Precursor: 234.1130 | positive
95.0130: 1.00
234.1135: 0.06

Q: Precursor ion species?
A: [M+H-H2O]+
Q: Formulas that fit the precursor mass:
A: C13H17NO4 (+2.1 ppm), C14H13N5 (-3.2 ppm), C7H18N5O3P (+6.2 ppm); 9 CHNOPSFCl formulas within 10 ppm
Q: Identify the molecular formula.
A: C13H17NO4
Q: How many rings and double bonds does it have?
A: 6
Q: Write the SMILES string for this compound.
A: O=C(O)CC1CCCCC1NC(=O)c1ccco1
Q: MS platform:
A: Bruker timsTOF Pro 2
Q: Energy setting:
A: 20 eV
Q: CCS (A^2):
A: 151.1
